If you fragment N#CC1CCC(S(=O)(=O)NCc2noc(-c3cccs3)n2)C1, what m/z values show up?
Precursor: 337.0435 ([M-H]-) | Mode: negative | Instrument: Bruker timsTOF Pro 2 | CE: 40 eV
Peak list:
- Major (over 30%): 150.998
- Moderate (5 to 30%): 82.997,107.992
- Minor (up to 5%): 81.975
Collision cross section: 184.4
